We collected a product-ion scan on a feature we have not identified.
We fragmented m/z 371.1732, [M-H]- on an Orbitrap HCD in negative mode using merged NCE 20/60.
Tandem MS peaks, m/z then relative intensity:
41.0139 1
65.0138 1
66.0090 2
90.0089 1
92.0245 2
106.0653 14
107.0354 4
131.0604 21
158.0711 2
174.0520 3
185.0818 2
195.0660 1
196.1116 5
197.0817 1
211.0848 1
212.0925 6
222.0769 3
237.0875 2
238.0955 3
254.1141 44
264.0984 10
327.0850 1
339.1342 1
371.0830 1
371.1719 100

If [M-H]- is correct, the neutral compound is 371.1732 + 1.0073 = 372.1805 Da.
Within 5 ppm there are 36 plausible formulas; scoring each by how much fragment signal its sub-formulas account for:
C16H25FN4O5 -1.1 ppm, 92%
C20H20N8 -1.7 ppm, 99%
C17H21FN8O -4.7 ppm, 99%
Tie-break: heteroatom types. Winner C20H20N8 (-1.7 ppm, RDBE 15); runner-up C17H21FN8O needs more element kinds.
Peak-by-peak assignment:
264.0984 C13H10N7-, loss of C7H9N
254.1141 C12H12N7-, loss of C8H7N
174.0520 C6H4N7-, loss of C14H15N
106.0653 C7H8N-, loss of C13H11N7
On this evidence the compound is GNF-Pf-285 (C20H20N8), SMILES Cc1ccc(Nc2nc3c(N)nnc(N)c3nc2Nc2ccc(C)cc2)cc1.
